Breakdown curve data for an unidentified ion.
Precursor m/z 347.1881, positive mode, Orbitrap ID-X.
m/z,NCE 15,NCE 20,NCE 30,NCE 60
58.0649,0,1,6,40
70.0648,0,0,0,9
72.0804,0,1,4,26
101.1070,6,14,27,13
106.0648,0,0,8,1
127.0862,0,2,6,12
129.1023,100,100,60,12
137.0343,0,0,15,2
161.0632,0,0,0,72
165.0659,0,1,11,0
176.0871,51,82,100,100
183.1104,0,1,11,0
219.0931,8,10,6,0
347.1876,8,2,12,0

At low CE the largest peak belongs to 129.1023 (C6H13N2O+); by high CE, 176.0871 (C11H11FN+) is largest.
adduct	[M+H]+
fragments	176.0871 C11H11FN+; 165.0659 C8H9N2O2+; 161.0632 C10H8FN+; 137.0343 C6H5N2O2+; 129.1023 C6H13N2O+; 127.0862 C6H11N2O+; 101.1070 C5H13N2+; 72.0804 C4H10N+
formula	C18H23FN4O2
smiles	O=C(NCCc1cn(C)c2cc(F)ccc12)N1CC(=O)N(C)C(C)C1
